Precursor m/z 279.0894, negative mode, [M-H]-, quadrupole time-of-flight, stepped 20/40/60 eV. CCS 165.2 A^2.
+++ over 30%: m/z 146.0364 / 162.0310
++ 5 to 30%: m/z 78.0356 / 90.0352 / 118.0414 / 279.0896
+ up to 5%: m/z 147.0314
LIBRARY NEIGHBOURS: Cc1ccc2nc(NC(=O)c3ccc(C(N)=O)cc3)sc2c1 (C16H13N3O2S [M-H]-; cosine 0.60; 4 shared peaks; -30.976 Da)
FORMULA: C15H12N4O2
GROUPS: amide, benzene ring, pyridine
SMILES: Cc1ccc(-c2nonc2NC(=O)c2cccnc2)cc1
